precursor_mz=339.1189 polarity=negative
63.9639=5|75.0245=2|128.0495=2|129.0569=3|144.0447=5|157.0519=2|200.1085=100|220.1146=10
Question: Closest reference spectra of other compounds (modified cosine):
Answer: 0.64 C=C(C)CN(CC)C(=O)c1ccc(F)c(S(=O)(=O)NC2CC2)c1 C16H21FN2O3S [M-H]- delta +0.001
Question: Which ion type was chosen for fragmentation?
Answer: [M-H]-
Question: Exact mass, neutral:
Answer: 340.1257
Question: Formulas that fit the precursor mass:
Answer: C9H21FN8OS2 (-0.6 ppm), C16H21FN2O3S (+1.4 ppm), C13H25O8P (-7.4 ppm), C11H19F3N6OS (-9.2 ppm); 71 CHNOPSFCl formulas within 10 ppm
Question: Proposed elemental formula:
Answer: C16H21FN2O3S
Question: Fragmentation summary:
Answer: 220.1146 C13H15FNO-; 200.1085 C13H14NO-; 144.0447 C9H6NO-; 63.9639 O2S-
Question: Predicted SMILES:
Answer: C1CCCCN(C(=O)c2ccc(F)c(S(=O)(=O)NC3CC3)c2)C1
Question: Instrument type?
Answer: Bruker timsTOF Pro 2
Question: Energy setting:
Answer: 60 eV
Question: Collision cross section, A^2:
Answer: 179.1
